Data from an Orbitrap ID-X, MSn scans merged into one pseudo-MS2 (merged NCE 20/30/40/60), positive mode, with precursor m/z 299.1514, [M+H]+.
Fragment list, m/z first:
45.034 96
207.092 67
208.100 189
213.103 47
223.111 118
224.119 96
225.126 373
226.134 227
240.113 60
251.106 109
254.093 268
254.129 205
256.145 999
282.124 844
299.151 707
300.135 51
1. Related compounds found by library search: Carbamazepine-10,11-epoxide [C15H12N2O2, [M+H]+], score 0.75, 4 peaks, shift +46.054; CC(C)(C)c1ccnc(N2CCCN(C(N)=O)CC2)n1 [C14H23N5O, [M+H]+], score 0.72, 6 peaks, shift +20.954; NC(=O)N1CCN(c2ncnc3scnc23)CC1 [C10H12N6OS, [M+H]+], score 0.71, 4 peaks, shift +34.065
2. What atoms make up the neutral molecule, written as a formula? C16H18N4O2
3. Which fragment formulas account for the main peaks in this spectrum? 282.124 C16H16N3O2+; 256.145 C15H18N3O+; 254.093 C14H12N3O2+
4. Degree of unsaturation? 10
5. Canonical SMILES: COCc1cncc(-c2cnc3c(c2)CCCN3C(N)=O)c1
6. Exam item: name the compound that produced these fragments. 6-)5-(methoxymethyl)pyridin-3-yl(-3,4-dihydro-2H-1,8-naphthyridine-1-carboxamide
